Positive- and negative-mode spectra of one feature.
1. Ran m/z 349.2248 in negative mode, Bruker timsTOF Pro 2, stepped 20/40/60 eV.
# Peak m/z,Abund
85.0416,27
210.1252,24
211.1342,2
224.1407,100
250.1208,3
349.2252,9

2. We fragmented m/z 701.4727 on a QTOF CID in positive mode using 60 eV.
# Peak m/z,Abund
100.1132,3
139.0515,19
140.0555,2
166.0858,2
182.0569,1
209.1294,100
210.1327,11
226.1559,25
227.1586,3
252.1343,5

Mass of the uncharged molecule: 350.2321 from 349.2248 as [M-H]-; 350.2327 from 701.4727 as [2M+H]+.
Question: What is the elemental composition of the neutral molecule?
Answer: C18H30N4O3
Question: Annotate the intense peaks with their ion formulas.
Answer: from the [2M+H]+ precursor, 252.1343 C12H18N3O3+, 226.1559 C11H20N3O2+, 209.1294 C11H17N2O2+, 139.0515 C6H7N2O2+, 100.1132 C6H14N+
Question: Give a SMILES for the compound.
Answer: c1(C(=O)NCCNC(=O)NC2CCCCC2)cc(C(CC)CC)no1
